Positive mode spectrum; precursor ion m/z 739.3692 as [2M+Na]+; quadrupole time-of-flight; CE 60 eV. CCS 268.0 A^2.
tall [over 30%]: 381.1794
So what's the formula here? C20H26N2O4
Assign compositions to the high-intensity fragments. 381.1794 C20H26N2NaO4+
Degrees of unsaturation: 9
